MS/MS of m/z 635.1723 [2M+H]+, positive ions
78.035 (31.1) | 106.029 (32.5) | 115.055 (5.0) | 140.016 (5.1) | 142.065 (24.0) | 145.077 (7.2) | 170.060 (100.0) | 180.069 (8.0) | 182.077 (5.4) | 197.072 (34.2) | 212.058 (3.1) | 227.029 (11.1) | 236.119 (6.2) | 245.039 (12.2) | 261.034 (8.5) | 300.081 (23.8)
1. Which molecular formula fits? C15H15N3O3S
2. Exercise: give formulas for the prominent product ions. 197.072 C12H9N2O+, 106.029 C6H4NO+, 78.035 C5H4N+
3. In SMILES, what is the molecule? O=C(Nc1cccc(S(=O)(=O)NC2CC2)c1)c1ccccn1
4. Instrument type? Bruker timsTOF Pro 2
5. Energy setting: 60 eV
6. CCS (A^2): 235.4
